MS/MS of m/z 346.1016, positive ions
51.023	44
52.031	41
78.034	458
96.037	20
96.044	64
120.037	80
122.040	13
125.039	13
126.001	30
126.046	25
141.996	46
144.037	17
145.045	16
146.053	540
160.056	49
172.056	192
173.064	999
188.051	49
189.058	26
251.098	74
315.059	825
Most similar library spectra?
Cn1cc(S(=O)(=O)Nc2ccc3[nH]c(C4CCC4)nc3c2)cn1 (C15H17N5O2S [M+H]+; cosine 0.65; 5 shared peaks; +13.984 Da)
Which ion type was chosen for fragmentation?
[M+H]+
Formulas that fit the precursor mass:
C17H16FN3O2S (-1.2 ppm), C11H15F4N3O5 (-1.3 ppm), C19H20ClNOS (-3.2 ppm); 43 CHNOPSFCl formulas within 5 ppm
Elemental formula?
C17H16FN3O2S
Can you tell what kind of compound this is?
Pyrroles / Substituted pyrroles
Functional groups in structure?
secondary amine, benzene ring, pyridine, aryl fluoride
Which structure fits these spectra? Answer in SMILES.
CNCc1cc(-c2ccccc2F)n(S(=O)(=O)c2cccnc2)c1
Compound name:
Vonoprazan
Instrument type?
Orbitrap ID-X, MSn scans merged into one pseudo-MS2
Collision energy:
merged NCE 15/20/40/60
